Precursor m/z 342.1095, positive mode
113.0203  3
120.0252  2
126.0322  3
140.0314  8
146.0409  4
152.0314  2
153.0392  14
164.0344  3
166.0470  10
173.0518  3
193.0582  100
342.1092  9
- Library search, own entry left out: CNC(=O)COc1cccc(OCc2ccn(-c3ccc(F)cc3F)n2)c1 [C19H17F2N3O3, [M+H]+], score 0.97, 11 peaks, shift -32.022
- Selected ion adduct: [M+H]+
- Possible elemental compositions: C15H17F2N3O2S (+3.7 ppm), C20H17F2NS (-8.1 ppm), C8H14F3N9OS (+8.2 ppm); 75 CHNOPSFCl formulas within 10 ppm
- Give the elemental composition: C15H17F2N3O2S
- Functional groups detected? sulfone, tertiary amine, benzene ring, pyrazole, aryl fluoride
- Proposed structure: CC1CN(Cc2ccn(-c3ccc(F)cc3F)n2)CCS1(=O)=O
- Instrument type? Bruker timsTOF Pro 2
- Which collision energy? 20/40/60 eV combined
